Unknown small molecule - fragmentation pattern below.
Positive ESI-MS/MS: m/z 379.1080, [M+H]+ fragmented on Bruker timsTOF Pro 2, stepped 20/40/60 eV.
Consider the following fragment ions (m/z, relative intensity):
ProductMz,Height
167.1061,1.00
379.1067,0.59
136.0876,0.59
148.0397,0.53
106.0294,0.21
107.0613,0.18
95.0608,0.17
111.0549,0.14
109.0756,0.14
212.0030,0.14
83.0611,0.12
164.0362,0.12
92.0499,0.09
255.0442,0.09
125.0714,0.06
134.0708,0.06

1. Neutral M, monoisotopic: 378.0998
2. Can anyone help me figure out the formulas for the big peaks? 148.0397 C8H6NO2+; 136.0876 C7H10N3+; 106.0294 C6H4NO+
3. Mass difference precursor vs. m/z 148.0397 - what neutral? C8H13N3O3S
4. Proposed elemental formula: C16H18N4O5S
5. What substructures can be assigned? lactam, sulfonamide, benzene ring, morpholine, pyrazole
6. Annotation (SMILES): Cn1cc(C2CN(S(=O)(=O)c3ccc4c(c3)NC(=O)CO4)CCO2)cn1
